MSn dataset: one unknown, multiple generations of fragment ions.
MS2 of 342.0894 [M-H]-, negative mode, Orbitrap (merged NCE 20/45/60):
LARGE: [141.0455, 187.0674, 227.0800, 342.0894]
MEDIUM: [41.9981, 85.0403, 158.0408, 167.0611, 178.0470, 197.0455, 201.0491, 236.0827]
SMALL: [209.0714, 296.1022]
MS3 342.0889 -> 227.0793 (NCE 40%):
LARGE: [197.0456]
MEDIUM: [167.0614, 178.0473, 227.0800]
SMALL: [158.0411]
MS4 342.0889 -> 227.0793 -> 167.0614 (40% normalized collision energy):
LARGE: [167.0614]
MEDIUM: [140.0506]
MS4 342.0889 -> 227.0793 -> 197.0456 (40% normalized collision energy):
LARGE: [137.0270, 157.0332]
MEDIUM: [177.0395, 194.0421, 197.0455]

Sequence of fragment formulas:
C15H15F3N3OS- -(C4H5NOS)-> C11H10F3N2- -(F3H3)-> C11H7N2-
C15H15F3N3OS- -(C4H5NOS)-> C11H10F3N2- -(CH4N)-> C10H6F3N-
Formula: C15H16F3N3OS
Smiles: O=C(NCCc1c(C(F)(F)F)[nH]c2ccccc12)C1CSCN1
